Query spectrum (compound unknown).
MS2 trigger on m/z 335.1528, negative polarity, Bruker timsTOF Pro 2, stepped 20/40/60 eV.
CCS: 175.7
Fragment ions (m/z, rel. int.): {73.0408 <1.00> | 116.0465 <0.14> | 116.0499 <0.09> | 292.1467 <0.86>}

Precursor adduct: [M-H]-. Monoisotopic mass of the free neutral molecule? 336.1598. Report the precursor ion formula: C16H20FN4O3-. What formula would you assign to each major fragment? 292.1467 C15H19FN3O2-, 116.0499 C8H6N-, 116.0465 C3H6N3O2-, 73.0408 C2H5N2O-. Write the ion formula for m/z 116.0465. C3H6N3O2-. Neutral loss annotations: CHNO (isocyanic acid) to 292.1467. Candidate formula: C16H21FN4O3. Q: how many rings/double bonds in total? 8. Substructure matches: amide; urea; benzene ring; aryl fluoride. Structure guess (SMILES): NC(=O)C(NC(=O)NCC1(c2ccc(F)cc2)CCCC1)C(N)=O.
